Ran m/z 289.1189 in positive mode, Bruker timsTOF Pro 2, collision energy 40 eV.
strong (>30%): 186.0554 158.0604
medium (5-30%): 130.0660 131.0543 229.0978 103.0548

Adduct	[M+H]+
Neutral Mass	288.1110
Candidate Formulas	C8H13F5N6 (-2.0 ppm), C15H16N2O4 (+2.1 ppm), C18H15F3 (-3.3 ppm); 38 CHNOPSFCl formulas within 10 ppm
Formula	C15H16N2O4
Groups	ester, amide, methoxy, pyridine, furan
Smiles	COC(=O)C(C)NC(=O)c1ccc(-c2ccco2)nc1C
